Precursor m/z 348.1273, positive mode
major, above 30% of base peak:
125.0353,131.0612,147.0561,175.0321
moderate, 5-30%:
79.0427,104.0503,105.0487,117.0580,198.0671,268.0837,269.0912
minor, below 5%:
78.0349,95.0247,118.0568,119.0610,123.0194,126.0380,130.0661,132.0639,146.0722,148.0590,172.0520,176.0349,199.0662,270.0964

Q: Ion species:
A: [M+H]+
Q: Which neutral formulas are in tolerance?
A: C11H21N7O2S2 (+0.6 ppm), C16H15F2N5O2 (+1.9 ppm), C13H21F4NO3S (+6.3 ppm), C11H26NO7PS (+9.4 ppm), C16H20F3NO2S (+9.6 ppm); 73 CHNOPSFCl formulas within 10 ppm
Q: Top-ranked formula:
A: C16H15F2N5O2
Q: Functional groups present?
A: pyridine; pyrazole
Q: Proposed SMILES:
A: Cn1nc(-c2nc(C3(c4ccncc4)CCC3)no2)cc1OC(F)F
Q: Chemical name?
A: 4-(1-{5-[5-(difluoromethoxy)-1-methyl-1H-pyrazol-3-yl]-1,2,4-oxadiazol-3-yl}cyclobutyl)pyridine
Q: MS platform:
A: Bruker timsTOF Pro 2
Q: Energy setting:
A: 60 eV
Q: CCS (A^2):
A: 188.5
